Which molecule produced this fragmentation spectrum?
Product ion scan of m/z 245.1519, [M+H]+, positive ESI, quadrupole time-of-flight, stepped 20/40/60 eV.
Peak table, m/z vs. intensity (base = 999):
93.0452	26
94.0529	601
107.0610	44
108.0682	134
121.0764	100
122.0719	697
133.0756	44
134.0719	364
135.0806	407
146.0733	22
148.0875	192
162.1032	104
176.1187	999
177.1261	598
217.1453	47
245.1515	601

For [M+H]+ the neutral molecule weighs 245.1519 - 1.0073 = 244.1446.
Candidate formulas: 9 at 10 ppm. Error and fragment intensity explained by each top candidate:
C9H17FN6O -0.7 ppm, 84%
C11H21ClN4 -3.5 ppm, 27%
C12H16N6 +4.0 ppm, 90%
C6H18F2N6O2 -5.4 ppm, 28%
C9H20N6S -9.8 ppm, 37%
We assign C12H16N6, which fits the MS/MS peaks best (+4.0 ppm; RDBE = 8).
Product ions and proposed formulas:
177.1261 C10H15N3+, loss of C2H2N3
176.1187 C10H14N3+, loss of C2H3N3
135.0806 C7H9N3+, loss of C5H8N3
122.0719 C6H8N3+, loss of C6H9N3
94.0529 C5H6N2+, loss of C7H11N4
Interpreted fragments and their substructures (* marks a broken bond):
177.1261 *C1CCN(c2cc(C)ncn2)CC1
176.1187 *C1CCN(c2cc(C)ncn2)CC1
94.0529 *c1cc(C)ncn1
It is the C12H16N6 compound drawn as Cc1cc(N2CCC(n3ccnn3)CC2)ncn1.
